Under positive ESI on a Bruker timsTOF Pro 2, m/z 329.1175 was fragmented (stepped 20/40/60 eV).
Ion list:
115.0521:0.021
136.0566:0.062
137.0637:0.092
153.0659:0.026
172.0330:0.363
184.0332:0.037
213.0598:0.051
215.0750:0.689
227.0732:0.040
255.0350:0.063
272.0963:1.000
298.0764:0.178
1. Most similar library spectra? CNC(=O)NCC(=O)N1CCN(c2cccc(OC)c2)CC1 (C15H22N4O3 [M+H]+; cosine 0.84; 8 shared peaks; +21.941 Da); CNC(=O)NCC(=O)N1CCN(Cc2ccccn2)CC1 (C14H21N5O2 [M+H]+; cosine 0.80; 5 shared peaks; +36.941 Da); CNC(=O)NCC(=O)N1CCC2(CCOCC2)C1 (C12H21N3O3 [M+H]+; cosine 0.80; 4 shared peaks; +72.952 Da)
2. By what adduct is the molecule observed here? [M+H]+
3. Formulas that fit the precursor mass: C14H18ClFN4O2 (0.0 ppm), C16H22Cl2N2O (-2.1 ppm), C11H18F6O4 (-2.1 ppm), C17H16F4O2 (+4.8 ppm), C15H13FN6O2 (+5.6 ppm); 66 CHNOPSFCl formulas within 10 ppm
4. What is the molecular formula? C14H18ClFN4O2
5. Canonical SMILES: CNC(=O)NCC(=O)N1CCN(c2ccc(F)cc2Cl)CC1
